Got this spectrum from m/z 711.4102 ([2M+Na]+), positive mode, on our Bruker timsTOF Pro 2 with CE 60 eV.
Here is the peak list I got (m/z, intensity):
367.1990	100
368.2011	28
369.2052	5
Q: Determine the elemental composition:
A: C20H28N2O3
Q: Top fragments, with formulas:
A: 367.1990 C20H28N2NaO3+
